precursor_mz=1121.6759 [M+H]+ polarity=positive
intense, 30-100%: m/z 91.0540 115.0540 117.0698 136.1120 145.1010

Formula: C62H84N14O6
Rdbe: 28
Smiles: n1nn(CCCCc2ccc(CCCCn3cc(C(NC(=O)C4CCC5CCCCC(NC(=O)C(C)NC)C(=O)N54)c4ccccc4)nn3)cc2)cc1C(NC(=O)C1CCC2CCCCC(NC(=O)C(C)NC)C(=O)N21)c1ccccc1
Instrument: Orbitrap ID-X
Collision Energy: NCE 60%
